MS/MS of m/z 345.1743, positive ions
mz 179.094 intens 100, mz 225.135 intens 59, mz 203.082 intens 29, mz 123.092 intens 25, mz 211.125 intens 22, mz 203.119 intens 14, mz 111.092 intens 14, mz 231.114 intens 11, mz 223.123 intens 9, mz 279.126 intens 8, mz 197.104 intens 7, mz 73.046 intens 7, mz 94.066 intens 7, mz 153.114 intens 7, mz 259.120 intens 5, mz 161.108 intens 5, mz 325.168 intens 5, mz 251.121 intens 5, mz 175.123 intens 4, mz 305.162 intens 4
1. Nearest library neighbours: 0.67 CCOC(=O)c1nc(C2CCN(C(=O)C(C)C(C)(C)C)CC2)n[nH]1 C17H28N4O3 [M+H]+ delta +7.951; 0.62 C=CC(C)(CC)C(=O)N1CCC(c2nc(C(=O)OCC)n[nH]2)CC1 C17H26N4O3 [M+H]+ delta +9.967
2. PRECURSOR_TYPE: [M+H]+
3. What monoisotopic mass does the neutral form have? 344.1660
4. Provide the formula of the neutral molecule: C15H22F2N4O3
5. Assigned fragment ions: 325.168 C15H22FN4O3+, 305.162 C15H21N4O3+, 153.114 C7H13N4+, 94.066 C6H8N+, 73.046 C4H6F+
6. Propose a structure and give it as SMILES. O(CC)C(=O)c1nc(C2CCN(C(=O)CCC(C)(F)F)CC2)n[nH]1
7. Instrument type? Bruker timsTOF Pro 2
8. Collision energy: 40 eV
9. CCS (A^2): 175.2
